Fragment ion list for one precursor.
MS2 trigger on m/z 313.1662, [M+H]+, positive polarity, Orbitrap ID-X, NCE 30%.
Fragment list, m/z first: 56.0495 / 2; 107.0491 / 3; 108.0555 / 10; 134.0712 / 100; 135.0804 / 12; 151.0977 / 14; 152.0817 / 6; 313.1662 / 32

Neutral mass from [M+H]+: 313.1662 - 1.0073 = 312.1589 Da.
15 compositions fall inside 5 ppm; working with C17H20N4O2 (+1.0 ppm; RDBE 10).
Interpreting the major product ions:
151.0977 C7H11N4+, loss of C10H10O2
135.0804 C9H11O+, loss of C8H10N4O
134.0712 C7H8N3+, loss of C10H13NO2
108.0555 C5H6N3+, loss of C12H15NO2
Annotated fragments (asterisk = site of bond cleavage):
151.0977 *NC1CN(c2cnccn2)C1
135.0804 *Cc1ccc(OCC)cc1
134.0712 *C1CN(c2cnccn2)C1
Record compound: 2-(4-ethoxyphenyl)-N-[1-(pyrazin-2-yl)azetidin-3-yl]acetamide [C17H20N4O2] CCOc1ccc(CC(=O)NC2CN(c3cnccn3)C2)cc1
